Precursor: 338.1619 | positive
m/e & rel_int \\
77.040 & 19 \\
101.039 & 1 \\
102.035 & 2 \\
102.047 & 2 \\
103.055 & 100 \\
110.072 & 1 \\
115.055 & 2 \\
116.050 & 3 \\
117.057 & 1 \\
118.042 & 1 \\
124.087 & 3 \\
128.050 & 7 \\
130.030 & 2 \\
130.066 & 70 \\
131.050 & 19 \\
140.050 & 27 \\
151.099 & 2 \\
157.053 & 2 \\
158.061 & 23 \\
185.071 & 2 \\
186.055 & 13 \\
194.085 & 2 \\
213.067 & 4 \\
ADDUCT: [M+H]+
FORMULA: C18H19N5O2
SMILES: CCc1nnc2n1CCN(C(=O)c1ccc(-c3ccco3)nc1C)C2
INSTRUMENT: Bruker timsTOF Pro 2
COLLISION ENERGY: 60 eV
CCS: 187.9
